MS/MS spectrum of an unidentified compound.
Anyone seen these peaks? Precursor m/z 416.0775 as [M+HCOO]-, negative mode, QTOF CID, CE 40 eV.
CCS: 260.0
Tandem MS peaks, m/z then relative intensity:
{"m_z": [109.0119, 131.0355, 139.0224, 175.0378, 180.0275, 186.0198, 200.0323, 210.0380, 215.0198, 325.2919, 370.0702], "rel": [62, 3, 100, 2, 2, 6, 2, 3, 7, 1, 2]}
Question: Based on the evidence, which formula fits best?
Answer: C17H16F3NO3S
Question: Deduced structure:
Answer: COc1ccc(CNC(=O)c2cc3c(s2)CCOC3)c(C(F)(F)F)c1
